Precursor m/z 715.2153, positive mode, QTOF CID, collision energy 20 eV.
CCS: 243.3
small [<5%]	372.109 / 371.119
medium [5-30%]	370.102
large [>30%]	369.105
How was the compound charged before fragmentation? [2M+Na]+. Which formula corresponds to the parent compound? C18H16F2N2O3.
